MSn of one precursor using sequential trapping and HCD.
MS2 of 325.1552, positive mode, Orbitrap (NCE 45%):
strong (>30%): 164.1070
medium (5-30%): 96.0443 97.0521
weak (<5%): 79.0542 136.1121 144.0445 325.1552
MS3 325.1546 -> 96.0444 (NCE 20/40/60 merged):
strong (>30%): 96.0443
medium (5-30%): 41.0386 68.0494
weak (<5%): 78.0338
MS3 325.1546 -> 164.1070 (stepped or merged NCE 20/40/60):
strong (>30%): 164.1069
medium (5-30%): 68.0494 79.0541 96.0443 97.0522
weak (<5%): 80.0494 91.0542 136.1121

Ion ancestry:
C19H21N2O3+ -(C14H15NO2)-> C5H6NO+
C19H21N2O3+ -(C9H7NO2)-> C10H14NO+
Adduct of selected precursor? [M+H]+. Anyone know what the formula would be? C19H20N2O3. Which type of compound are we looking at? Organoheterocyclic compounds > Indoles and derivatives > Indolecarboxylic acids and derivatives. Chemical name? dolasetron. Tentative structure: c12ccccc1[nH]cc2C(=O)OC1CC2CC3CC(C1)N2CC3=O.
